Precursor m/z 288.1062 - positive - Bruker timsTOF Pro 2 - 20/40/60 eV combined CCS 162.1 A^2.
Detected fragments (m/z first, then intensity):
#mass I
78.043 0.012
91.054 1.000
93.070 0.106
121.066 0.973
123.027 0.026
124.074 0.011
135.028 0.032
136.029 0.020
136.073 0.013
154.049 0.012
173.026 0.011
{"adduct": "[M+H]+", "neutral_mass": "287.0980", "candidate_formulas": "C16H17NO2S (+3.2 ppm), C8H14ClN9O (-7.2 ppm), C9H20ClFN3O2P (+8.2 ppm); 30 CHNOPSFCl formulas within 10 ppm", "formula": "C16H17NO2S", "fragments": "135.028 C8H7S+, 121.066 C8H9O+, 93.070 C7H9+, 91.054 C7H7+", "smiles": "COc1ccccc1CNC(=O)CSc1ccccc1"}
